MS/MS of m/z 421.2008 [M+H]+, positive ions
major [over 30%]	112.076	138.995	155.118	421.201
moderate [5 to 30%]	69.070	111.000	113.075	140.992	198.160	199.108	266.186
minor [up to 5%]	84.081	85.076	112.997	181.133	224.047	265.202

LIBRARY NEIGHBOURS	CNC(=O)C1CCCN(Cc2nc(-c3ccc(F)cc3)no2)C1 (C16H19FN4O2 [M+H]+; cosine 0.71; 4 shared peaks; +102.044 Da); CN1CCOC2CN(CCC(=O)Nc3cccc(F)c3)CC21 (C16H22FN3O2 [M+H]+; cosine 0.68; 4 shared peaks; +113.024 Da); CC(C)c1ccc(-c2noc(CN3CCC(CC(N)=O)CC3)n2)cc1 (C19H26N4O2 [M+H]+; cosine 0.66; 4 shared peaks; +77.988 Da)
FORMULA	C21H29ClN4O3
FRAGMENTS	266.186 C14H24N3O2+; 265.202 C14H25N4O+; 198.160 C10H20N3O+; 155.118 C8H15N2O+; 138.995 C7H4ClO+; 112.076 C6H10NO+; 111.000 C6H4Cl+; 69.070 C5H9+
DIAGNOSTIC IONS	84.081 = tetrahydropyridinium (piperidine type)
SMILES	O=C(NCCCC(=O)N1CCN(C(=O)N2CCCCC2)CC1)c1ccc(Cl)cc1
INSTRUMENT	Bruker timsTOF Pro 2
COLLISION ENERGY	20/40/60 eV combined
CCS	196.6
